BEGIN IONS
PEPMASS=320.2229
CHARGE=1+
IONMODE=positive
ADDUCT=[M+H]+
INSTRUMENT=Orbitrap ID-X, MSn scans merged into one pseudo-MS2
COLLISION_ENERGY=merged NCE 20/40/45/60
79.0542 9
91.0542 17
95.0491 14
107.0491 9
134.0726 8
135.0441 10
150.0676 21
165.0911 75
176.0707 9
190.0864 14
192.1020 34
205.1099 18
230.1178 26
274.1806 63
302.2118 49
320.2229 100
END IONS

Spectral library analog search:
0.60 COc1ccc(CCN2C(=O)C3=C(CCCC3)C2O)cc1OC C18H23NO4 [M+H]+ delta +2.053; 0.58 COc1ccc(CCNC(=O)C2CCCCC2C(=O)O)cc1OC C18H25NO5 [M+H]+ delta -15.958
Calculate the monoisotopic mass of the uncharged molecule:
319.2147
Write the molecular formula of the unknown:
C19H29NO3
Structurally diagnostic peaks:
91.0542 = benzyl/tropylium
Compound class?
Organoheterocyclic compounds / Tetrahydroisoquinolines
Proposed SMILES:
COc1cc2c(cc1OC)C1CC(O)C(CC(C)C)CN1CC2
